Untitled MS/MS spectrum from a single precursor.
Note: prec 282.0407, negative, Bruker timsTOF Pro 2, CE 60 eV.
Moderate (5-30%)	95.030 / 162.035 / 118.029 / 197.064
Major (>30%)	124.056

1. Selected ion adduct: [M-H]-
2. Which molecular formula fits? C13H11F2NO2S
3. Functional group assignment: aniline nitrogen; sulfonamide; benzene ring; aryl fluoride
4. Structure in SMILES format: Cc1cccc(F)c1NS(=O)(=O)c1ccccc1F
5. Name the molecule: 2-fluoro-N-(2-fluoro-6-methylphenyl)benzene-1-sulfonamide
